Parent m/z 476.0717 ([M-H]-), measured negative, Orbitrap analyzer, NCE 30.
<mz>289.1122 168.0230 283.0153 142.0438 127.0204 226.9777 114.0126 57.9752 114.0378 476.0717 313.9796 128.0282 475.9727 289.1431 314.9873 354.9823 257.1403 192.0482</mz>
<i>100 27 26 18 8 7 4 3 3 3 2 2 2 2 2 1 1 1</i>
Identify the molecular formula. C21H21Cl2N5O2S
DBE: 13
Q: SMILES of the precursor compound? CC(NC(=O)CSc1nnc(CC(=O)Nc2ccc(Cl)c(Cl)c2)n1C)c1ccccc1
